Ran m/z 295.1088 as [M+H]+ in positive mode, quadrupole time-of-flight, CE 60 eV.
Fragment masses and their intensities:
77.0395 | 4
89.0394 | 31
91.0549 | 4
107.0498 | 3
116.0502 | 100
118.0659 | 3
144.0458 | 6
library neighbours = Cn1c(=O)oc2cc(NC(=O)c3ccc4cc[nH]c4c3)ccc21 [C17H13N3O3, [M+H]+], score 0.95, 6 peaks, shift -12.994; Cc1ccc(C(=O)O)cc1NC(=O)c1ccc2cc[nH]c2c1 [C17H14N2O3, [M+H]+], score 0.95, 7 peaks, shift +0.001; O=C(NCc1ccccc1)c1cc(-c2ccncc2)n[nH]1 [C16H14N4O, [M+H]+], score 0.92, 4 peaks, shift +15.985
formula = C17H14N2O3
diagnostic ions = 77.0395 = phenyl
smiles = Cc1ccc(C(=O)O)cc1NC(=O)c1cccc2cc[nH]c12
name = 3-(1H-indole-7-amido)-4-methylbenzoic acid
